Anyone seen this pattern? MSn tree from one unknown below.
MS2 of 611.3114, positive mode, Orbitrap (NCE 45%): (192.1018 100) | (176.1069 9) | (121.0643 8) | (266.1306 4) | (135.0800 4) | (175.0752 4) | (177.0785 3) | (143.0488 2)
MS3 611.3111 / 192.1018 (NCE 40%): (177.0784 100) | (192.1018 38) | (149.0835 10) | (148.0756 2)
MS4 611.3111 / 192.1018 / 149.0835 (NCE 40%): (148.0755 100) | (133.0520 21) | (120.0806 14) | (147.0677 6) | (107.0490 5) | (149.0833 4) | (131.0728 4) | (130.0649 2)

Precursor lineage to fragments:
C37H43N2O6+, minus C26H29NO4 gives C11H14NO2+, minus C2H3O gives C9H11NO+
{"adduct": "[M+H]+", "formula": "C37H42N2O6", "class": "Organoheterocyclic compounds > Isoquinolines and derivatives > Benzylisoquinolines", "smiles": "N1(C)CCc2cc(OC)c(Oc3cc(CC4c5cc(O)c(OC)cc5CCN4C)ccc3O)cc2C1Cc1ccc(OC)cc1", "name": "Isoliensinine", "reported_from": "Nelumbo nucifera"}
